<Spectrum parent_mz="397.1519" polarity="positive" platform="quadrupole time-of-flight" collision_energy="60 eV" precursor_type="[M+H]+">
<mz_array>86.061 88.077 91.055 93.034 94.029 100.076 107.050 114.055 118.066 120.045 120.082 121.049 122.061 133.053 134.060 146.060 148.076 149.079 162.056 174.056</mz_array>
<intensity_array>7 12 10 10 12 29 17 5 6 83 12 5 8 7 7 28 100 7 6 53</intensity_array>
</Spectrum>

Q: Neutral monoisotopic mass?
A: 396.1434
Q: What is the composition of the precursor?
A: C20H21N4O5+
Q: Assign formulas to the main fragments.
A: 174.056 C10H8NO2+, 148.076 C9H10NO+, 146.060 C9H8NO+, 120.045 C7H6NO+, 100.076 C5H10NO+
Q: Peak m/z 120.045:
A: C7H6NO+
Q: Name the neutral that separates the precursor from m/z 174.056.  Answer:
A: C10H13N3O3
Q: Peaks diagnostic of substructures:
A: 100.076 = methylene-morpholinium
Q: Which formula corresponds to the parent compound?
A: C20H20N4O5
Q: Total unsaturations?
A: 13
Q: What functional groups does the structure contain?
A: amide; aniline nitrogen; benzene ring; morpholine; furan
Q: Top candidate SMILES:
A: O=C(C1CN(Cc2nc(-c3ccco3)no2)c2ccccc2O1)N1CCOCC1
